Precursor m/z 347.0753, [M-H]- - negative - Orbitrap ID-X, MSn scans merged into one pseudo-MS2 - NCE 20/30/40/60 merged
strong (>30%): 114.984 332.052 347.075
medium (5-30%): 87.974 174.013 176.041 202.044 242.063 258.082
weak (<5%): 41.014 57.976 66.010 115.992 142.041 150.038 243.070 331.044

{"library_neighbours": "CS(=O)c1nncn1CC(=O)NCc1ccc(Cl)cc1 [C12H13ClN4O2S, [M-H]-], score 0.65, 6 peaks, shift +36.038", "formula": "C14H16N6OS2", "fragments": "332.052 C13H12N6OS2-; 202.044 C10H8N3S-; 176.041 C9H8N2S-; 174.013 C8H4N3S-; 114.984 C2HN3OS-", "groups": "thiophene, pyrimidine", "smiles": "C[S+]([O-])c1nncn1Cc1nc(N)c2c3c(sc2n1)CCCC3"}
